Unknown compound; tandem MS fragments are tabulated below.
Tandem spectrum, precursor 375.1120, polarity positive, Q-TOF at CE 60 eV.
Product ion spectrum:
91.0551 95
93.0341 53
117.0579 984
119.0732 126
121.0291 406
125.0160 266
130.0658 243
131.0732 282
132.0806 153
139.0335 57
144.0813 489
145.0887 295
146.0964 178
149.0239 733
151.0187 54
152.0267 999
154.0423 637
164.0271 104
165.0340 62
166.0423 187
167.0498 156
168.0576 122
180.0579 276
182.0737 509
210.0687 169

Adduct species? [M+H]+. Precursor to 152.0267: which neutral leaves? C11H13NO4. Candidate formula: C19H19ClN2O4. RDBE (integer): 11. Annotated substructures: carboxylic acid, amide, aniline nitrogen, benzene ring, morpholine, aryl chloride. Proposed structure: O=C(O)c1ccc(C(=O)NCc2cc(Cl)ccc2N2CCOCC2)cc1. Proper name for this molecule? 4-({[5-chloro-2-(morpholin-4-yl)phenyl]methyl}carbamoyl)benzoic acid.
